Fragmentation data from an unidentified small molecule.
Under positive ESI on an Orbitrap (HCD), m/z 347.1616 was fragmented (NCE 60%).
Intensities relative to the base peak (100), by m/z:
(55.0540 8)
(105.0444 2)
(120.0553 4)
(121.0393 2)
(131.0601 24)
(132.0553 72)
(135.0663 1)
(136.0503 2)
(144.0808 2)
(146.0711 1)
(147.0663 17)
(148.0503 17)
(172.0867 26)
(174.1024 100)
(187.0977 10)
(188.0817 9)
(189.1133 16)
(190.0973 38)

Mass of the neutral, [M+H]+ basis: 347.1616 - 1.0073 = 346.1543 Da
37 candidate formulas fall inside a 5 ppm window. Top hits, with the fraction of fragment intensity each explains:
C19H18N6O +0.3 ppm, 100%
C16H19FN6O2 -3.0 ppm, 100%
C17H23N4O2P -4.4 ppm, 100%
Equal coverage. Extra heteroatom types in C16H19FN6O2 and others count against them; C19H18N6O stands (+0.3 ppm, RDBE 14).
Peak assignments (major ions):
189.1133 C10H13N4+, loss of C9H6N2O
187.0977 C10H11N4+, loss of C9H8N2O
148.0503 C7H6N3O+, loss of C12H13N3
147.0663 C7H7N4+, loss of C12H12N2O
132.0553 C7H6N3+, loss of C12H13N3O
131.0601 C8H7N2+, loss of C11H12N4O
55.0540 C4H7+, loss of C15H12N6O
Substructure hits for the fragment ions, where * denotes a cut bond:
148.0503 *c1cc(-c2noc(*)n2)ccn1
131.0601 *Cc1c[nH]c2ncccc12
55.0540 *CCCC*
Annotation: c1cnc2[nH]cc(Cc3nc(-c4ccnc(N5CCCC5)c4)no3)c2c1, C19H18N6O
